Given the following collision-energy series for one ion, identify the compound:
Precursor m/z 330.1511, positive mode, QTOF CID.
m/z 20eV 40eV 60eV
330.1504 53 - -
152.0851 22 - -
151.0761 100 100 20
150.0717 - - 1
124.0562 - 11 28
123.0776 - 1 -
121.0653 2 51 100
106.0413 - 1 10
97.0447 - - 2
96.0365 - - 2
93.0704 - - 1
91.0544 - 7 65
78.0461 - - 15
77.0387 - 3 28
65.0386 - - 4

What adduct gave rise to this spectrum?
[M+H]+
MolecularFormula:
C19H20FNO3
What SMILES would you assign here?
C1Cc2ccc(F)cc2N(C(=O)Cc2ccc(OC)cc2OC)C1
